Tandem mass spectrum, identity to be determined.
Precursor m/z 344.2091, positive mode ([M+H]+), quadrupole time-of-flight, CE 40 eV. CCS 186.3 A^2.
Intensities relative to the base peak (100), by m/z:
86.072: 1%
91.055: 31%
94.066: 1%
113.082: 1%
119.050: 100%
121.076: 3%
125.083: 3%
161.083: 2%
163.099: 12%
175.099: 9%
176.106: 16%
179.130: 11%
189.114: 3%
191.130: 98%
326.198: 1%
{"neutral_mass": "343.2008", "precursor_ion": "C18H26N5O2+", "fragments": "191.130 C10H15N4+; 179.130 C9H15N4+; 176.106 C11H14NO+; 175.099 C9H11N4+; 163.099 C8H11N4+; 125.083 C5H9N4+; 119.050 C8H7O+; 91.055 C7H7+", "formula": "C18H25N5O2", "rdbe": "9", "groups": "amide; alcohol; aniline nitrogen; benzene ring", "smiles": "Cc1cccc(C(=O)NCC2CC(c3nnc(N(C)C)[nH]3)CC2O)c1"}
